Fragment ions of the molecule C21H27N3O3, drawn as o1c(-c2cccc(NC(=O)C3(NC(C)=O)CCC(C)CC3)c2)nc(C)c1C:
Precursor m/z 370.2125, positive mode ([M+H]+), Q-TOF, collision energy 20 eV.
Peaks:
strong (>30%): 154.1231 [C9H16NO+] 189.1028 [C11H13N2O+]
medium (5-30%): 112.1125 [C7H14N+] 182.1179 [C10H16NO2+]
weak (<5%): 370.2127 [C21H28N3O3+]
Collision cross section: 201.0
